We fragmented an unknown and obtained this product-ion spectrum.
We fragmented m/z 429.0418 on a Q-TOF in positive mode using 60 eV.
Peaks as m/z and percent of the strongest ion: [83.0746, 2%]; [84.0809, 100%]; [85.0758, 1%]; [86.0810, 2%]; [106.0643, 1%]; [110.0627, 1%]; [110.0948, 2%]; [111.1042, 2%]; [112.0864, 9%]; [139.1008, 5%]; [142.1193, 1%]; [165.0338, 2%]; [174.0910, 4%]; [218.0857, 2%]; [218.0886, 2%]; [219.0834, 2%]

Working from [M+Na]+: M = 429.0418 - 22.9892 = 406.0526 Da.
Elemental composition C16H20Cl2N2O4S (+1.2 ppm, RDBE 7), picked from 274 formulas within 10 ppm.
Explaining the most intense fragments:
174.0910 C11H12NO+, loss of C5H8Cl2NNaO3S
139.1008 C8H13NO+, loss of C8H7Cl2NNaO3S
112.0864 C7H12O+, loss of C9H8Cl2N2NaO3S
84.0809 C5H10N+, loss of C11H10Cl2NNaO4S; tetrahydropyridinium (piperidine type)
The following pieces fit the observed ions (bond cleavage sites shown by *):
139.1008 *C(C)C(=O)N1CCCCC1*
84.0809 *C1CCCCN1*
This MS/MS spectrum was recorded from CC(C(=O)N1CCCCC1C(=O)Nc1ccc(Cl)c(Cl)c1)S(C)(=O)=O, which has the formula C16H20Cl2N2O4S.
